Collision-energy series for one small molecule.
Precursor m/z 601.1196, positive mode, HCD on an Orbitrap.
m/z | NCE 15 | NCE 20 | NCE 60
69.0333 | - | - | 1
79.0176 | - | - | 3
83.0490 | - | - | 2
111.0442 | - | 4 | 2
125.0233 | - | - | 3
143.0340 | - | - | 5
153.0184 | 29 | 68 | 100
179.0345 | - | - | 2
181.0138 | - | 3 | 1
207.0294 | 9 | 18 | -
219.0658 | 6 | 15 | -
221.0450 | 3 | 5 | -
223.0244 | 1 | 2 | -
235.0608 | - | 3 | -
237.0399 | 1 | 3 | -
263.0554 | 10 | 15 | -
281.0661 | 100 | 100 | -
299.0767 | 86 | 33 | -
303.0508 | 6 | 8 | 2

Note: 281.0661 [C13H13O7+] is the top peak at low CE, replaced by 153.0184 [C7H5O4+] once the energy is high.
Q: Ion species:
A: [M+H]+
Q: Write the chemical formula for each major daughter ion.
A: 299.0767 C13H15O8+, 281.0661 C13H13O7+, 263.0554 C13H11O6+, 219.0658 C12H11O4+, 207.0294 C10H7O5+, 153.0184 C7H5O4+
Q: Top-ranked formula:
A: C28H24O15
Q: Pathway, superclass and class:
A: Shikimates and Phenylpropanoids; Flavonoids; Flavonols
Q: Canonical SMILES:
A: CC1OC(Oc2c(-c3ccc(O)c(O)c3)oc3cc(O)cc(O)c3c2=O)C(OC(=O)c2cc(O)c(O)c(O)c2)C(O)C1O
Q: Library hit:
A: 2''-O-Galloylquercitrin
Q: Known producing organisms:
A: Persicaria lapathifolia, Persicaria thunbergii, Persicaria salicifolia, Persicaria pubescens, among others
